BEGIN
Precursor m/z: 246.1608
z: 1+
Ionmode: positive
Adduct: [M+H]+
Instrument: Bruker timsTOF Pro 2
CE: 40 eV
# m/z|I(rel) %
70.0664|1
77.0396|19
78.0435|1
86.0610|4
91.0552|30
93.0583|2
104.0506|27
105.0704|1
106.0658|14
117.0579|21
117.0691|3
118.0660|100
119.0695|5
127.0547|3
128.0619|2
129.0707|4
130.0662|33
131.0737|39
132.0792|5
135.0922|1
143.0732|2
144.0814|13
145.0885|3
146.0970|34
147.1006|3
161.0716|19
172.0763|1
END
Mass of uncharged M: 245.1528. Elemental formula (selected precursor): C14H20N3O+. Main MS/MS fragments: 146.0970 C10H12N+; 131.0737 C9H9N+; 130.0662 C9H8N+; 118.0660 C8H8N+; 91.0552 C7H7+. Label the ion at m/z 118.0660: C8H8N+. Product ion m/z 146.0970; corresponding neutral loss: C4H8N2O. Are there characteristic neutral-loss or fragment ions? 77.0396 = phenyl. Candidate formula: C14H19N3O. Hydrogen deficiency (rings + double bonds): 7. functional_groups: aniline nitrogen, urea, benzene ring, pyrrolidine. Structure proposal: O=C(NC1CC1)N1CCC(Nc2ccccc2)C1.
